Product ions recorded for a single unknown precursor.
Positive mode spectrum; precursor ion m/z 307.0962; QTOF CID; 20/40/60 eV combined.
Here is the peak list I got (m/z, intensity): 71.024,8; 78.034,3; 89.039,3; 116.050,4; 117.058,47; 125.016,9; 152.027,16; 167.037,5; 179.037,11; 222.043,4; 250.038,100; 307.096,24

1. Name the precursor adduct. [M+H]+
2. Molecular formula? C14H15ClN4O2
3. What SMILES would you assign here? Cc1cc(Cl)ccc1-n1cnc(=O)n1CC(=O)NC1CC1
4. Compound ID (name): 2-[2-(4-chloro-2-methylphenyl)-5-oxo-2,5-dihydro-1H-1,2,4-triazol-1-yl]-N-cyclopropylacetamide
